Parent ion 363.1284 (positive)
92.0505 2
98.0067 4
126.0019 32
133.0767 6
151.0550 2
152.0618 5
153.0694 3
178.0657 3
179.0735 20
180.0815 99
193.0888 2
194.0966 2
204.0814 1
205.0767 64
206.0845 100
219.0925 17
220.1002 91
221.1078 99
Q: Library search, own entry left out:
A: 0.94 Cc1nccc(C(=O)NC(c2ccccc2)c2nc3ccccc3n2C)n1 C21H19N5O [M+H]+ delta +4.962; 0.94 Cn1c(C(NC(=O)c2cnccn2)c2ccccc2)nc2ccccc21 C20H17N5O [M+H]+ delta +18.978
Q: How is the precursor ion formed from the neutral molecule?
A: [M+H]+
Q: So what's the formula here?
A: C20H18N4OS
Q: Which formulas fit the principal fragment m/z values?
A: 221.1078 C15H13N2+; 220.1002 C15H12N2+; 219.0925 C15H11N2+; 206.0845 C14H10N2+; 205.0767 C14H9N2+; 133.0767 C8H9N2+; 126.0019 C5H4NOS+; 98.0067 C4H4NS+
Q: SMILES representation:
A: Cc1nc(C(=O)NC(c2ccccc2)c2nc3ccccc3n2C)cs1
Q: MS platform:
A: Bruker timsTOF Pro 2
Q: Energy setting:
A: 60 eV
Q: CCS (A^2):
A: 189.2
